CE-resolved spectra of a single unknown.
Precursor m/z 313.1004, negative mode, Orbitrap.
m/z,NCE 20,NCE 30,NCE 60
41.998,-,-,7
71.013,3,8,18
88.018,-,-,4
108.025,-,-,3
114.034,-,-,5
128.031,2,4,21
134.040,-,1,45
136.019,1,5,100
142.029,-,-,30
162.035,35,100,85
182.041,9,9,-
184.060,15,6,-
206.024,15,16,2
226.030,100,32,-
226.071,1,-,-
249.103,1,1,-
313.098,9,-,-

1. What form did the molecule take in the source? [M-H]-
2. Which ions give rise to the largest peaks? 134.040 C8H5FN-, 128.031 C6H4F2N-, 71.013 C3H3O2-
3. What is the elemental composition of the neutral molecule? C14H16F2N2O4
4. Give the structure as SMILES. C1CN(C(CC(=O)Nc2ccc(F)cc2F)C(=O)O)CCO1
